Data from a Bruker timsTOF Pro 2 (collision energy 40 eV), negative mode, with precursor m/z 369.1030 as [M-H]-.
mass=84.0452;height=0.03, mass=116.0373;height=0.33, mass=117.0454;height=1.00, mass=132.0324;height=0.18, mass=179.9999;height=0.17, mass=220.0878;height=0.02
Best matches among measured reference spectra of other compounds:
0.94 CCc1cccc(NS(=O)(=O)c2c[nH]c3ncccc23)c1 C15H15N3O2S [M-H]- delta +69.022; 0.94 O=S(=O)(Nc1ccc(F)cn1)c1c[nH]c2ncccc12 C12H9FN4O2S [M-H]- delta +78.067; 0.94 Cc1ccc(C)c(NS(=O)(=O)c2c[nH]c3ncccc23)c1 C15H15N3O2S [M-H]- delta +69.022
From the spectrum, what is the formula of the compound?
C18H18N4O3S
MS2 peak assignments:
179.9999 C7H4N2O2S-; 117.0454 C7H5N2-; 84.0452 C4H6NO-
Rings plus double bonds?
12
Which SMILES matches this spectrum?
O=C1CCCN1Cc1ccc(NS(=O)(=O)c2c[nH]c3ncccc23)cc1
